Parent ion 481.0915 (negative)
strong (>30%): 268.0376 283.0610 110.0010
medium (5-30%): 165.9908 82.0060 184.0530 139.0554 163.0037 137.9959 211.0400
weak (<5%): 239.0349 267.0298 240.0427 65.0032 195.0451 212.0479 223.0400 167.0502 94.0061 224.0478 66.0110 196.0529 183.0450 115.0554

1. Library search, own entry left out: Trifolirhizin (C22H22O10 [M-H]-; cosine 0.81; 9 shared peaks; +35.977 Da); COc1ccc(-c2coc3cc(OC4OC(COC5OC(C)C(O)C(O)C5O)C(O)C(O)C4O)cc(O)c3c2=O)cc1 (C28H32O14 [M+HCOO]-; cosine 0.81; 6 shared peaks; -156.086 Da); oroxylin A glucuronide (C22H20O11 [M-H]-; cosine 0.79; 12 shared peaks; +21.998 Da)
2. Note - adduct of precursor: [M+Cl]-
3. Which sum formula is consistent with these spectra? C22H22O10
4. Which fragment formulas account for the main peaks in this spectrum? 283.0610 C16H11O5-; 268.0376 C15H8O5-; 110.0010 C5H2O3-
5. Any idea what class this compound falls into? Flavonoids
6. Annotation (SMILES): COc1c(OC2OC(CO)C(O)C(O)C2O)cc2oc(-c3ccccc3)cc(=O)c2c1O
7. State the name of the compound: Oroxylin 7-O-glucoside
8. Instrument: Orbitrap ID-X, MSn scans merged into one pseudo-MS2
9. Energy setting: stepped or merged NCE 15/20/40/60
